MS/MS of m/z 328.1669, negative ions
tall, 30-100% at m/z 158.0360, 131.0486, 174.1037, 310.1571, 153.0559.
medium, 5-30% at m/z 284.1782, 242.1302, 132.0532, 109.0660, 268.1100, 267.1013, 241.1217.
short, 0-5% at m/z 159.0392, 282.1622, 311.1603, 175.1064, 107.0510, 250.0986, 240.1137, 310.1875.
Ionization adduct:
[M-H]-
Give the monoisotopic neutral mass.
329.1739
Candidate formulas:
C9H25FN7O3P (+0.4 ppm), C18H23N3O3 (+0.7 ppm), C16H28NO4P (-4.3 ppm), C18H26ClF2N (+6.1 ppm), C10H24FN5O6 (+9.5 ppm); 35 CHNOPSFCl formulas within 10 ppm
What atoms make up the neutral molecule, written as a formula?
C18H23N3O3
Q: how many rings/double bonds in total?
9
Structure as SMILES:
CC(C)n1cc2cc(NC(=O)C3CCC(C(=O)O)CC3)ccc2n1
Which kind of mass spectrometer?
Bruker timsTOF Pro 2
Which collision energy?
40 eV
CCS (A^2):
201.2
